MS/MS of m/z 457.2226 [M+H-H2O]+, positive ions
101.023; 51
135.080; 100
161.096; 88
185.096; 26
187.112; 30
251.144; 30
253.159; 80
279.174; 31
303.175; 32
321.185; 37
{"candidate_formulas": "C22H39ClN4OS2 (+1.1 ppm), C26H34O8 (+1.1 ppm), C18H29F3N10S (+2.0 ppm); 98 CHNOPSFCl formulas within 5 ppm", "formula": "C26H34O8", "fragments": "253.159 C18H21O+, 161.096 C11H13O+, 135.080 C9H11O+", "class": "Pregnane steroids", "name": "Methylprednisolone hemisuccinate", "smiles": "CC1CC2C(C(O)CC3(C)C2CCC3(O)C(=O)COC(=O)CCC(=O)O)C2(C)C=CC(=O)C=C12", "instrument": "Orbitrap ID-X", "collision_energy": "NCE 20"}
